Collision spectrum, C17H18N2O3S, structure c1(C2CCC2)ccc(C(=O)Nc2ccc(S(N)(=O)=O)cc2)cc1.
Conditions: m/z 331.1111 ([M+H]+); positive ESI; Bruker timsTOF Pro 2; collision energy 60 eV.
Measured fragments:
over 30%: 103.055 [C8H7+] / 126.092 / 131.050 [C9H7O+]
5 to 30%: 77.039 [C6H5+] / 84.081 / 150.092
up to 5%: 80.050 / 102.046 [C8H6+] / 107.061 / 159.080 [C11H11O+] / 165.139
